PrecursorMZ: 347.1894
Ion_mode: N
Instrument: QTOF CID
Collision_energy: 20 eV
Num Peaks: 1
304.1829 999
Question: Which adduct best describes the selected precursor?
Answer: [M-H]-
Question: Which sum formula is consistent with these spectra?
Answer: C18H25FN4O2
Question: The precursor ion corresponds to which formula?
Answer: C18H24FN4O2-
Question: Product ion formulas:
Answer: 304.1829 C17H23FN3O-
Question: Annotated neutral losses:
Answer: CHNO (isocyanic acid) to 304.1829
Question: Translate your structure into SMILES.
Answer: Cc1ccc(F)c(N2CCCC(NC(=O)C3CCCN3C(N)=O)C2)c1
